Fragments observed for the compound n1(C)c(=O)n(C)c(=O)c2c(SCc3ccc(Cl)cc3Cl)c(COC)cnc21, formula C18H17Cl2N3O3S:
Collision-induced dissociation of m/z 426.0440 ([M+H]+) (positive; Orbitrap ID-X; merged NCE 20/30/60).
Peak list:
<mz>114.0008 153.0481 158.9763 191.0689 195.0223 223.0592 236.0488 237.0567 252.0438 267.0672 394.0177 426.0445</mz>
<intensity>3 4 87 4 21 2 11 91 100 77 30 52</intensity>
